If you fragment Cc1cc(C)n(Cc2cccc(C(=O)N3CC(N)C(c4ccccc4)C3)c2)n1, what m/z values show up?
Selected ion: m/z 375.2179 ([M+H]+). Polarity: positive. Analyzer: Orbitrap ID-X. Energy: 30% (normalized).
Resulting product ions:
[91.0541, 50],[119.0490, 958],[132.0807, 53],[144.0807, 208],[146.0598, 64],[146.0963, 79],[160.0755, 40],[213.1022, 1000],[221.0961, 41],[279.1494, 242],[375.2174, 207]
